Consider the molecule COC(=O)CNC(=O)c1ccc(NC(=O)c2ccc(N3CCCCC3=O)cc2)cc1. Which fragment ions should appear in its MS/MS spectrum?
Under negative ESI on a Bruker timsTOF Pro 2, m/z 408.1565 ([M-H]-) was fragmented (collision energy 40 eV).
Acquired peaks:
MZ,I
157.041,54
173.036,381
174.092,31
201.030,142
292.123,518
308.140,41
320.116,29
321.125,58
332.140,75
348.136,1000
376.131,62
408.157,334
CCS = 219.8
